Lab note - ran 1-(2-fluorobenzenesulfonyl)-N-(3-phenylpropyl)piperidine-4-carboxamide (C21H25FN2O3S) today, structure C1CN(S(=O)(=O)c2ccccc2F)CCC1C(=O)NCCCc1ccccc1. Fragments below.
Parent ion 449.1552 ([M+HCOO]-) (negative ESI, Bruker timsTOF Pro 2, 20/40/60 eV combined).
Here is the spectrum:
95.030 79
95.032 47
141.002 26
158.991 176
174.002 548
248.039 24
403.151 999
404.147 42
404.160 63
Ion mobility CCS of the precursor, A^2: 206.8
